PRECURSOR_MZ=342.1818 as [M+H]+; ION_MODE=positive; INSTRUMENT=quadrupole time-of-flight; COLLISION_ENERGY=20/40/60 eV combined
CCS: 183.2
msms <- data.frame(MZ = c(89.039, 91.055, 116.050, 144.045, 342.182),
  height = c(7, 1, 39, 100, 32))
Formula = C19H23N3O3
Smiles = NC(=O)C1CCOC1C1CCN(C(=O)c2cc3ccccn3c2)CC1
